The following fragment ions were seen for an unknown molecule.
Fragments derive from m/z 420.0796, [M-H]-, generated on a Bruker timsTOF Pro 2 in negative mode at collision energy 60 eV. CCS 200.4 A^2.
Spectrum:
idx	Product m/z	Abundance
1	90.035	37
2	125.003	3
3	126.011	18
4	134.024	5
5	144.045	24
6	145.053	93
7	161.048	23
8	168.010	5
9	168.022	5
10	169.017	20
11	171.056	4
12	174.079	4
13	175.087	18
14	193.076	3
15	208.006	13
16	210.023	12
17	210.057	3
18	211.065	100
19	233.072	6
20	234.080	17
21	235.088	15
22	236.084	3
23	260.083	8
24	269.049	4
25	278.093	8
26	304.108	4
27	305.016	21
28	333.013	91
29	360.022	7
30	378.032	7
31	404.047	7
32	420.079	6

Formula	C19H20ClN3O4S
Smiles	CC(C)NC(=O)c1ccc(Cl)c(NS(=O)(=O)c2ccc3c(c2)CCC(=O)N3)c1
